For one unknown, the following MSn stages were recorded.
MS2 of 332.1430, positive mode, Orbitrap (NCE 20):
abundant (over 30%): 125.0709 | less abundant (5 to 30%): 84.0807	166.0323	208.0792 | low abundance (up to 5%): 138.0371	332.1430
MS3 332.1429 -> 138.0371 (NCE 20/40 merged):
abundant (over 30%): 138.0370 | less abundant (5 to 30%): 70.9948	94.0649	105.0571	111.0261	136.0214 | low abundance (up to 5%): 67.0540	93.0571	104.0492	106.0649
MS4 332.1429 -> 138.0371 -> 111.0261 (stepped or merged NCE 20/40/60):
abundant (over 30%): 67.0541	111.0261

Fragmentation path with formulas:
C17H22N3O2S+ -(C10H14N2O2)-> C7H8NS+ -(CHN)-> C6H7S+
adduct	[M+H]+
formula	C17H21N3O2S
smiles	Cc1cc(OC2CCN(C(=O)Cc3ccsc3)CC2)nc(C)n1
